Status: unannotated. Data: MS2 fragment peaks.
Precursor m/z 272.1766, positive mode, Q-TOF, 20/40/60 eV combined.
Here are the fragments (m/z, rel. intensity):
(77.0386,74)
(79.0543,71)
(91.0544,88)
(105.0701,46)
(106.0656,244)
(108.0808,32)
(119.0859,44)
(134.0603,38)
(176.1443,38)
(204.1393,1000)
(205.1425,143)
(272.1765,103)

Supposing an [M+H]+ ion, M works out to 272.1766 - 1.0073 = 271.1693 Da.
Neutral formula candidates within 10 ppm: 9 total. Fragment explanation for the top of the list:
C13H22FN3O2 -1.0 ppm, 35%
C14H26NO2P -2.9 ppm, 35%
C16H21N3O +3.2 ppm, 92%
C9H18FN9 +8.9 ppm, 35%
The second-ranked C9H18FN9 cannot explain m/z 204.1393, whereas C16H21N3O assigns it as C13H18NO+.
Fragment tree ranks C16H21N3O first (+3.2 ppm, RDBE 8).
Proposed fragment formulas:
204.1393 C13H18NO+, loss of C3H4N2
176.1443 C12H18N+, loss of C4H4N2O
134.0603 C8H8NO+, loss of C8H14N2
108.0808 C7H10N+, loss of C9H12N2O
106.0656 C7H8N+, loss of C9H14N2O
91.0544 C7H7+, loss of C9H15N3O; benzyl/tropylium
79.0543 C6H7+, loss of C10H15N3O
77.0386 C6H5+, loss of C10H17N3O; phenyl
Matched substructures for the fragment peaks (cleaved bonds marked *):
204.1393 *Cc1cccc(NC(=O)C(CC)CC)c1
134.0603 *Cc1cccc(NC(*)=O)c1
108.0808 *Cc1cccc(N*)c1
106.0656 *Cc1cccc(N*)c1
The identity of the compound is c1cnn(Cc2cccc(NC(=O)C(CC)CC)c2)c1, formula C16H21N3O.
